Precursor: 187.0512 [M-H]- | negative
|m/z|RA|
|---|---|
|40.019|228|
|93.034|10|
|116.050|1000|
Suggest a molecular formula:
C10H8N2O2
Compound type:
Organoheterocyclic compounds > Azoles
Deduced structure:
O=C(O)c1ccnn1-c1ccccc1
Instrument:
Orbitrap ID-X
Which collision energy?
NCE 60%
